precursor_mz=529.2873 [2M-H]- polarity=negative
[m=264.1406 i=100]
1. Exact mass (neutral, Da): 265.1478
2. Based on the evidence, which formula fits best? C15H20FNO2
3. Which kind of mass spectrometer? Bruker timsTOF Pro 2
4. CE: 20 eV
